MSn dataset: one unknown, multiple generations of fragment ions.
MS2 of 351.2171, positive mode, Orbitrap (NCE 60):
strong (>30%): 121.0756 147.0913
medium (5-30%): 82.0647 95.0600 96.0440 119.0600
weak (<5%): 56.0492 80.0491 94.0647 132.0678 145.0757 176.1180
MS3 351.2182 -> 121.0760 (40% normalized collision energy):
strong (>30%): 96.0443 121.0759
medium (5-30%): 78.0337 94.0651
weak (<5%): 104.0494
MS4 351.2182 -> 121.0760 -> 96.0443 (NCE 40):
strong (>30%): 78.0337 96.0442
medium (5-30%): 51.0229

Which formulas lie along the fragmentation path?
C21H27N4O+ -(C14H18N2O)-> C7H9N2+
adduct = [M+H]+
formula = C21H26N4O
smiles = O=C(CN1CCN(c2ccccn2)CC1)N1CC(Cc2ccccc2)C1
